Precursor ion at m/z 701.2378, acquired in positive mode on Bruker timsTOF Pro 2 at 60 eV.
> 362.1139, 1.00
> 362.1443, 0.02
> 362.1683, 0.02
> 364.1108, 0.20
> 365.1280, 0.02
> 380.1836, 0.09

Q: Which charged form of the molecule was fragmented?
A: [2M+Na]+
Q: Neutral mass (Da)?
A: 339.1237
Q: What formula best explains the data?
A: C17H22ClNO4
Q: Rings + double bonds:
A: 7
